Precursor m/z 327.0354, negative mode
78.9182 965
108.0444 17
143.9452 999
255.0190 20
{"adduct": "[M-H]-", "formula": "C13H17BrN2O3", "fragments": "143.9452 C4H3BrN-, 78.9182 Br-", "diagnostic_ions": "78.9182 = bromide", "smiles": "CCn1cc(Br)cc1C(=O)N1CCC(C(=O)O)CC1", "instrument": "Bruker timsTOF Pro 2", "collision_energy": "60 eV", "ccs": "184.2"}
